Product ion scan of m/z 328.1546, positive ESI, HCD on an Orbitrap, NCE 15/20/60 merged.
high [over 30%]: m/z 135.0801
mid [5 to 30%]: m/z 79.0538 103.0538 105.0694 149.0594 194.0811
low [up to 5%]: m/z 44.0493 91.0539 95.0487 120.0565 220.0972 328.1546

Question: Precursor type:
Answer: [M+H]+
Question: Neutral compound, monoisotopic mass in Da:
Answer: 327.1471
Question: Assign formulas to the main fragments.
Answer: 194.0811 C10H12NO3+, 135.0801 C9H11O+, 105.0694 C8H9+
Question: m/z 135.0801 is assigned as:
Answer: C9H11O+
Question: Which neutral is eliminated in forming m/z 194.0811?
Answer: C9H10O
Question: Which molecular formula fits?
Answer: C19H21NO4
Question: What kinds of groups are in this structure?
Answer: amide; methoxy; benzene ring
Question: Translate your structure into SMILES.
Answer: C(C)(NC(=O)Cc1ccc2c(c1)OCCO2)c1ccc(OC)cc1
